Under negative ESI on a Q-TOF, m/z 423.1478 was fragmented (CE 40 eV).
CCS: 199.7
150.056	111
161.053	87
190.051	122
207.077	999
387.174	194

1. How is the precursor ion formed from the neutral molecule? [M+Cl]-
2. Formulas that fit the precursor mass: C24H24N2O3 (-0.8 ppm), C17H24N8OS (-2.5 ppm), C17H29N2O6P (+5.3 ppm), C24H24F4 (-7.8 ppm); 97 CHNOPSFCl formulas within 10 ppm
3. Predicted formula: C24H24N2O3
4. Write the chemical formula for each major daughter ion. 387.174 C24H23N2O3-, 207.077 C10H11N2O3-, 190.051 C10H8NO3-, 150.056 C8H8NO2-
5. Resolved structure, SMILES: COc1cccc(C(=O)NCC(=O)NC(Cc2ccccc2)c2ccccc2)c1
6. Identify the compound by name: N-(1,2-diphenylethyl)-2-[(3-methoxyphenyl)formamido]acetamide
